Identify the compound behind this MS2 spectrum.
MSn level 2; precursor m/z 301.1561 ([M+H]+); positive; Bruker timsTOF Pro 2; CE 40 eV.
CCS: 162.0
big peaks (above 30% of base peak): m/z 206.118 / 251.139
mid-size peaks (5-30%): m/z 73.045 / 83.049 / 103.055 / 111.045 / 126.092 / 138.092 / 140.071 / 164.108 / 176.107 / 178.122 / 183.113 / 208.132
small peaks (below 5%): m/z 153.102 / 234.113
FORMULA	C14H21FN2O4
SMILES	NC(=O)C12CCOCC1CN(C(=O)C1(F)CCOCC1)C2
NAME	(3aR,7aR)-2-(4-fluorooxane-4-carbonyl)-octahydropyrano[3,4-c]pyrrole-7a-carboxamide
